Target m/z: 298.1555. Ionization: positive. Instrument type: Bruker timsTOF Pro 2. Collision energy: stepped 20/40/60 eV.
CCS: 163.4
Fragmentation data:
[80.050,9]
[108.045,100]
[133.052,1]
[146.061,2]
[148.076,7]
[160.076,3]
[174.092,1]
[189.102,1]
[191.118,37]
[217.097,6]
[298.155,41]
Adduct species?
[M+H]+
Formula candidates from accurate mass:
C17H19N3O2 (+1.7 ppm), C10H16FN9O (+6.9 ppm), C12H25FNO4P (-7.7 ppm), C15H18F3N3 (+9.9 ppm); 23 CHNOPSFCl formulas within 10 ppm
Candidate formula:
C17H19N3O2
From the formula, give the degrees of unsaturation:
10
Translate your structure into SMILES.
Cc1c[nH]cc1C(=O)N1CC2CC(C1)c1cccc(=O)n1C2
